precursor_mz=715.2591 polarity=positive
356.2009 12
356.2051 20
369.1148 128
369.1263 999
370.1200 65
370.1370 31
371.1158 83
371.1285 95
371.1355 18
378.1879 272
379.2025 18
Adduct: [2M+Na]+
Neutral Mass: 346.1351
Formula: C18H22N2O3S
Instrument: Bruker timsTOF Pro 2
Collision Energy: 20 eV
Ccs: 273.0
